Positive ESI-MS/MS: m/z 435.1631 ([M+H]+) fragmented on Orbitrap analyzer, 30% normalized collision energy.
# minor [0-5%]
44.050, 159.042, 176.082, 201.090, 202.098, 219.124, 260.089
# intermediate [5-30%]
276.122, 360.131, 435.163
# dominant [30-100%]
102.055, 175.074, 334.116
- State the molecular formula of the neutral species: C21H21F3N4O3
- Proposed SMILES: Cc1nc2ccc(NCc3cccc(C(F)(F)F)c3)cc2n(CCNC(=O)CO)c1=O
